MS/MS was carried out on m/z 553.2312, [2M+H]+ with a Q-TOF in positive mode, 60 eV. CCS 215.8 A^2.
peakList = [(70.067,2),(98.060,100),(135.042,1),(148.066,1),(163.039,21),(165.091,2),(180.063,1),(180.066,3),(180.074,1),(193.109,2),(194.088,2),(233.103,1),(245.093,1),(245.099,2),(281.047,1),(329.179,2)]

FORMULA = C14H16N2O4
SMILES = COC(=O)c1cccc(C(=O)NC2CC(=O)N(C)C2)c1
